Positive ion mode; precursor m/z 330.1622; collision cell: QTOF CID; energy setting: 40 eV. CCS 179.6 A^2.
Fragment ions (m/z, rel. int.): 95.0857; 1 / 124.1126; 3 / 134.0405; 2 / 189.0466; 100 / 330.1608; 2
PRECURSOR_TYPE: [M+H]+
Ion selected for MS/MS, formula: C18H21FN3O2+
Which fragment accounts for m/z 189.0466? C10H6FN2O+
Deduce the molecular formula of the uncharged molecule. C18H20FN3O2
Structure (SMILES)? O=C(c1ccn(-c2cccc(F)c2)n1)N1CC2CCCC2(CO)C1
